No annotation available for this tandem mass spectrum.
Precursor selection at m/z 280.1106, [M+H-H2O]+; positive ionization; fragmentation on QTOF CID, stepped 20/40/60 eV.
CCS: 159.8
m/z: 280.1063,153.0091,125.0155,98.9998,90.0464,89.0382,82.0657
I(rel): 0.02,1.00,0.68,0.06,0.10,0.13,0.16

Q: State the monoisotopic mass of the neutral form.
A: 297.1132
Q: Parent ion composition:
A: C15H19ClNO2+
Q: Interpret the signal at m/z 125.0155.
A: C7H6Cl+
Q: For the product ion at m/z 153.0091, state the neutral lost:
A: C7H13NO
Q: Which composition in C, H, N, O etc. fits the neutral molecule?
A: C15H20ClNO3
Q: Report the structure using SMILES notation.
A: CCOC1CC(O)(CNC(=O)c2cccc(C)c2Cl)C1
